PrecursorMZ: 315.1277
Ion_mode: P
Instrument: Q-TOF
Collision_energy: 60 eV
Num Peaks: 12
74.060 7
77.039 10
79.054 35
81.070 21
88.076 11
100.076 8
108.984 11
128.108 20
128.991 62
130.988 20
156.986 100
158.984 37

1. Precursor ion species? [M+H]+
2. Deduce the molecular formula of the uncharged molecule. C15H20ClFN2O2
3. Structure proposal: O=C(NCC1CCCCN1CCO)c1cccc(Cl)c1F
